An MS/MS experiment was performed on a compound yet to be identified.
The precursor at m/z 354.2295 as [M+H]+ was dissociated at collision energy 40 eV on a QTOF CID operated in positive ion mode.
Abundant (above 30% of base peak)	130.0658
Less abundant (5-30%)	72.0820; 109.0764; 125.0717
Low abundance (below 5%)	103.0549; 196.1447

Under [M+H]+, neutral M equals 354.2295 - 1.0073 = 353.2222 Da.
A 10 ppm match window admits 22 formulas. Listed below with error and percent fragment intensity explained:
C17H28FN5O2 -1.4 ppm, 100%
C20H27N5O +1.9 ppm, 100%
C18H32N3O2P -2.8 ppm, 100%
Fragment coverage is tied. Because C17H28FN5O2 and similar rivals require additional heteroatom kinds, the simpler C20H27N5O is chosen (+1.9 ppm; RDBE 10).
Sub-formulas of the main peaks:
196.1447 C10H18N3O+, loss of C10H10N2
130.0658 C9H8N+, loss of C11H20N4O
125.0717 C6H9N2O+, loss of C14H19N3
109.0764 C6H9N2+, loss of C14H19N3O
72.0820 C4H10N+, loss of C16H18N4O
Fragment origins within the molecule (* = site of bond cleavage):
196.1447 *C1OCCN(CC)C1c1cnn(C)c1
130.0658 *Cc1cccc2[nH]ccc12
72.0820 *CCN(*)CC
Hence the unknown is CCN1CCOC(CNCc2cccc3[nH]ccc23)C1c1cnn(C)c1, corresponding to C20H27N5O.
